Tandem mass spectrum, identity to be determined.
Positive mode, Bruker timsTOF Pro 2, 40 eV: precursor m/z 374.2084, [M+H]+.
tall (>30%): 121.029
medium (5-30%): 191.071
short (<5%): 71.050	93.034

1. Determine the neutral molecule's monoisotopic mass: 373.2002
2. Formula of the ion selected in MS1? C20H28N3O4+
3. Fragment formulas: 191.071 C11H11O3+, 121.029 C7H5O2+, 93.034 C6H5O+
4. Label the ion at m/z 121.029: C7H5O2+
5. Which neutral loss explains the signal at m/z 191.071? C9H17N3O
6. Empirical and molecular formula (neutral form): C20H27N3O4
7. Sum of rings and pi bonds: 9
8. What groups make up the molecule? amide; urea; benzene ring; piperidine
9. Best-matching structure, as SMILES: O=C(c1ccc(OC2CCOC2)cc1)N1CCC(N2CCCNC2=O)CC1
